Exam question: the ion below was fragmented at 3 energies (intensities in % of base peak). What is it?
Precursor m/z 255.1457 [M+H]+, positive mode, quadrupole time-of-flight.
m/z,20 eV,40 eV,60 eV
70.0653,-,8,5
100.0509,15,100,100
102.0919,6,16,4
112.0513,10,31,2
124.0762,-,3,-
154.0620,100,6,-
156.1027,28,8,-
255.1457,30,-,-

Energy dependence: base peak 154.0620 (C6H8N3O2+) at low CE -> 100.0509 (C3H6N3O+) at high CE.
{"fragments": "156.1027 C8H14NO2+; 154.0620 C6H8N3O2+; 112.0513 C4H6N3O+; 102.0919 C5H12NO+; 100.0509 C3H6N3O+", "formula": "C11H18N4O3", "name": "1-{3-[(3S)-3-methoxypyrrolidin-1-yl]-3-oxopropyl}-4-methyl-4,5-dihydro-1H-1,2,4-triazol-5-one", "smiles": "COC1CCN(C(=O)CCn2ncn(C)c2=O)C1"}
